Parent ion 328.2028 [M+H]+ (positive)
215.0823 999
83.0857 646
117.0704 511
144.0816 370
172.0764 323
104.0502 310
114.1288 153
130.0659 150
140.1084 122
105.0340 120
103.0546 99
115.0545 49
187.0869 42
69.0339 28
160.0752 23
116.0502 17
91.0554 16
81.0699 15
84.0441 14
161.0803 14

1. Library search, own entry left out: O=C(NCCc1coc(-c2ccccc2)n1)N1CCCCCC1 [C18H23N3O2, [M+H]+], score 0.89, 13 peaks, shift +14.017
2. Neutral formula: C19H25N3O2
3. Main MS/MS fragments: 215.0823 C12H11N2O2+; 144.0816 C10H10N+; 83.0857 C6H11+
4. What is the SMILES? CN(C(=O)NCCc1coc(-c2ccccc2)n1)C1CCCCC1
5. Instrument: Bruker timsTOF Pro 2
6. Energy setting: 40 eV
7. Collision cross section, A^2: 181.0
